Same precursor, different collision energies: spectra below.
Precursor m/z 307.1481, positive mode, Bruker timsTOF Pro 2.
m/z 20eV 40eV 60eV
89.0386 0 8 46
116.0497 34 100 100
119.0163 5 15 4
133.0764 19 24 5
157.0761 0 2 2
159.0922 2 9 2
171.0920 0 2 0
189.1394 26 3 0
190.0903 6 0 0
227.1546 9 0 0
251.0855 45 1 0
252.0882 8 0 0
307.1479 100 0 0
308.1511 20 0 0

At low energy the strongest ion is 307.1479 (C16H23N2O2S+), but at high energy 116.0497 (C8H6N+) outgrows it.
1. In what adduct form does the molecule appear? [M+H]+
2. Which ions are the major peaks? 251.0855 C12H15N2O2S+; 189.1394 C12H17N2+; 133.0764 C8H9N2+; 119.0163 C4H7O2S+; 116.0497 C8H6N+; 89.0386 C7H5+
3. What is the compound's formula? C16H22N2O2S
4. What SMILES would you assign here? CC(C)CN(Cc1ccccc1C#N)C1CCS(=O)(=O)C1
